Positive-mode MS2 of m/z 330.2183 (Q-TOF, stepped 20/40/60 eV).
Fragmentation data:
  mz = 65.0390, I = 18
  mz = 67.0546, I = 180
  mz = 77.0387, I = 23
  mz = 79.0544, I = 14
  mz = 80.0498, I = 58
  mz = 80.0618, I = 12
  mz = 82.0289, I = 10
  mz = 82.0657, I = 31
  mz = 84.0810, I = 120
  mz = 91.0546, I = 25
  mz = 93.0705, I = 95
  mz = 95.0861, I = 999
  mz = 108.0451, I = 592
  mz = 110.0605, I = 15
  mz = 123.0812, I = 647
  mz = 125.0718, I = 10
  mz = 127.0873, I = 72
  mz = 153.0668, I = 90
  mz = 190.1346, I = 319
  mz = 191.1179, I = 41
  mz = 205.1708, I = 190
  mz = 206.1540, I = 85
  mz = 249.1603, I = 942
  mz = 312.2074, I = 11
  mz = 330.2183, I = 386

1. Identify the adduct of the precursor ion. [M+H]+
2. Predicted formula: C19H27N3O2
3. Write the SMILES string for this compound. Cn1cccc1C(=O)NCC1CCCN1C(=O)C12CCCCC1C2
